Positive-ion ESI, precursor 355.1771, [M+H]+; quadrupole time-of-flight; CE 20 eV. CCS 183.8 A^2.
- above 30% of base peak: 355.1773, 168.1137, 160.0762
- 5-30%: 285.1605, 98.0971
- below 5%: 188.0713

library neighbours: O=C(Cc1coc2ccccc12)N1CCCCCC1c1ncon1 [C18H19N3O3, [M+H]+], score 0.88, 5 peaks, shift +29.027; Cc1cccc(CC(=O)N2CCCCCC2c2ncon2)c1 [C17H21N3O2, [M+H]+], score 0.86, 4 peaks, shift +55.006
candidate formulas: C12H28ClN6O2P (-0.5 ppm), C19H22N4O3 (+1.8 ppm), C18H27ClN2O3 (-3.4 ppm), C13H24F2N4O5 (-4.7 ppm), C10H27N8O2PS (-4.8 ppm); 53 CHNOPSFCl formulas within 10 ppm
formula: C19H22N4O3
fragments: 285.1605 C17H21N2O2+; 168.1137 C8H14N3O+; 160.0762 C10H10NO+; 98.0971 C6H12N+
smiles: COc1ccc2[nH]cc(CC(=O)N3CCCCCC3c3ncon3)c2c1
name: 2-(5-methoxy-1H-indol-3-yl)-1-[2-(1,2,4-oxadiazol-3-yl)azepan-1-yl]ethan-1-one
